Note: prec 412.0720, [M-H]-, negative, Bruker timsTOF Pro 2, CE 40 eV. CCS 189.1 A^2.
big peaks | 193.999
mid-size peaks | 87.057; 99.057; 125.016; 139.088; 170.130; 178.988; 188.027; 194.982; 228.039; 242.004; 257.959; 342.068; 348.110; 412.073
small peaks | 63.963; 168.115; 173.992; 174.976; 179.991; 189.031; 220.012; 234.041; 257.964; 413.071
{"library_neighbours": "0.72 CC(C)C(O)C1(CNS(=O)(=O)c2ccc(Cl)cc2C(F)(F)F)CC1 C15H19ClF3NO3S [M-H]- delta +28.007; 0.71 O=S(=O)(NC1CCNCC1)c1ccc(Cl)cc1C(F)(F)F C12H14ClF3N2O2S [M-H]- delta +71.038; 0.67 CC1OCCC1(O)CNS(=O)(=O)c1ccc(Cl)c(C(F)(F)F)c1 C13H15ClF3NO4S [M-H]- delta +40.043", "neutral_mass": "413.0788", "candidate_formulas": "C15H19ClF3N3O3S (+1.2 ppm), C11H18ClFN7O5P (+3.2 ppm), C11H20N5O8PS (+5.5 ppm), C21H19NO4S2 (+9.0 ppm), C10H22F2N3O8PS (-9.8 ppm); 231 CHNOPSFCl formulas within 10 ppm", "formula": "C15H19ClF3N3O3S", "groups": "amide; tertiary amine; sulfonamide; benzene ring; piperidine; trifluoromethyl; aryl chloride", "smiles": "CNC(=O)CN1CCC(NS(=O)(=O)c2ccc(Cl)cc2C(F)(F)F)CC1"}
